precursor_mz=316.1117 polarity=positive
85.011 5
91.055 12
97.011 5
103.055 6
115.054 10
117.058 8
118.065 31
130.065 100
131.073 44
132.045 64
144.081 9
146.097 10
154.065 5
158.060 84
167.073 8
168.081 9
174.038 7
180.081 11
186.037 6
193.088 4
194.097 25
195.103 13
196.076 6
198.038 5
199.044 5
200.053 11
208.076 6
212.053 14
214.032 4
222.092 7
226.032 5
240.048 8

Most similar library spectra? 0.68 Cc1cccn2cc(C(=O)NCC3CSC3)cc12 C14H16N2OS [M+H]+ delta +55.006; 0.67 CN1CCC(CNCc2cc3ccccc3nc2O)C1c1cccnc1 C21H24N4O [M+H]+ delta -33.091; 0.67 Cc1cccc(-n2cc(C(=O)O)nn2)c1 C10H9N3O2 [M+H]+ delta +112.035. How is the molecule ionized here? [M+H]+. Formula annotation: C16H17N3O2S. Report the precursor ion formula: C16H18N3O2S+. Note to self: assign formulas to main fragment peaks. 158.060 C10H8NO+; 132.045 C8H6NO+; 130.065 C9H8N+. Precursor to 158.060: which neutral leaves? C6H10N2OS. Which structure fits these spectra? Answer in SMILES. COC1Cc2ccccc2N(C(=O)c2snnc2C2CC2)C1. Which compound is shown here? 1-(4-cyclopropyl-1,2,3-thiadiazole-5-carbonyl)-3-methoxy-1,2,3,4-tetrahydroquinoline. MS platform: Bruker timsTOF Pro 2. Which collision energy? 40 eV. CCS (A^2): 166.8.
